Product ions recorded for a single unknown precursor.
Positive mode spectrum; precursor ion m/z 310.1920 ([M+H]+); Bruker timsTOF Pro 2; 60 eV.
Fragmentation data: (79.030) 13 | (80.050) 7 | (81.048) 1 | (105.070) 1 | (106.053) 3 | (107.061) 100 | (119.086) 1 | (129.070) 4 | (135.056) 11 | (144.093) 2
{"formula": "C19H23N3O", "smiles": "Cc1ccc(C)c(C2CCCN2C(=O)CCc2cnccn2)c1"}
